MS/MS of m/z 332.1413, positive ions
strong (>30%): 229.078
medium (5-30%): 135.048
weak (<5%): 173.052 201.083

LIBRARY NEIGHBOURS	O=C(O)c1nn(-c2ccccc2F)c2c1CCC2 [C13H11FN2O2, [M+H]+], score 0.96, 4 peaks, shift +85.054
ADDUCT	[M+H]+
NEUTRAL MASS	331.1332
FORMULA	C17H18FN3O3
GROUPS	ester, amide, methoxy, benzene ring, pyrazole, aryl fluoride
SMILES	COC(=O)CCNC(=O)c1nn(-c2ccc(F)cc2)c2c1CCC2
INSTRUMENT	Bruker timsTOF Pro 2
COLLISION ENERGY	40 eV
CCS	179.3
